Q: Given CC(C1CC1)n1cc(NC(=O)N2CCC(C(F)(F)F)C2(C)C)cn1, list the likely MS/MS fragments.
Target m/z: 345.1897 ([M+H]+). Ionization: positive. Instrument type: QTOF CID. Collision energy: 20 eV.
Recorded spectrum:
69.071:2[C5H9+] 168.100:4[C7H13F3N+] 178.098:13[C9H12N3O+] 277.128:100[C11H16F3N4O+] 345.190:20[C16H24F3N4O+]
CCS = 186.5
